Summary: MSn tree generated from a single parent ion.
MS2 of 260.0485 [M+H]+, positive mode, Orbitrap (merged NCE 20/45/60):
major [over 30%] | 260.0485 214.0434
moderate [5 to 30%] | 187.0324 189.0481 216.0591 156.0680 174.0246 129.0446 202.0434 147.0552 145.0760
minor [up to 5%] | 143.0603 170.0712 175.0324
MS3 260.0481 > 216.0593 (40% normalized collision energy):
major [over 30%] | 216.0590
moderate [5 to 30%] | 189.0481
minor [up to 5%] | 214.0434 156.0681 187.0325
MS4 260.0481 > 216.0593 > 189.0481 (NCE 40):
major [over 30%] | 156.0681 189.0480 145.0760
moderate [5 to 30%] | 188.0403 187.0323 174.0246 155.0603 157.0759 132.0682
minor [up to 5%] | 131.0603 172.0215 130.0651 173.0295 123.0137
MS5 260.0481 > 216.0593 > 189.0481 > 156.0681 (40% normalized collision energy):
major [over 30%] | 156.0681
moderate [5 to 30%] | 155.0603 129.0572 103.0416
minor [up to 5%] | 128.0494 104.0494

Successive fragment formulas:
C12H10N3O2S+ -(CO2)-> C11H10N3S+ -(CHN)-> C10H9N2S+ -(HS)-> C10H8N2+
- Formula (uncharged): C12H9N3O2S
- Resolved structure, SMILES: [nH]1c(-c2cscn2)[n+](CC(=O)[O-])c2ccccc12
